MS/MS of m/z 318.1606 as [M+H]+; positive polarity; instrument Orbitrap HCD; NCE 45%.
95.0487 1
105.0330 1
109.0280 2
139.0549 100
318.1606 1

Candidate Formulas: C12H21ClFN7 (+0.7 ppm), C17H20FN3O2 (-2.0 ppm), C12H20F5N3O (+2.1 ppm); 16 CHNOPSFCl formulas within 5 ppm
Formula: C17H20FN3O2
Precursor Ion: C17H21FN3O2+
Fragments: 139.0549 C8H8FO+
Smiles: COc1ccc(Cn2cc3c(n2)CC(C)(C)CNC3=O)cc1F
Name: 2-[(3-fluoro-4-methoxyphenyl)methyl]-7,7-dimethyl-2H,4H,5H,6H,7H,8H-pyrazolo[4,3-c]azepin-4-one
